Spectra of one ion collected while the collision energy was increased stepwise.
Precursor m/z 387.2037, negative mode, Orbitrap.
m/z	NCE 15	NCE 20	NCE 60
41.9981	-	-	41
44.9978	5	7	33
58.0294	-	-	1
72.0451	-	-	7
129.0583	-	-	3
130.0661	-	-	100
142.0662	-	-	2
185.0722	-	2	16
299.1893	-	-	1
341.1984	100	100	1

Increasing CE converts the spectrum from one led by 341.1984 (C19H25N4O2-) to one led by 130.0661 (C9H8N-).
{"adduct": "[M+HCOO]-", "fragments": "341.1984 C19H25N4O2-; 185.0722 C11H9N2O-; 130.0661 C9H8N-; 41.9981 CNO-", "formula": "C19H26N4O2", "smiles": "CC(=O)N(C)C1CCN(C(=O)NCCc2cccc3[nH]ccc23)CC1"}
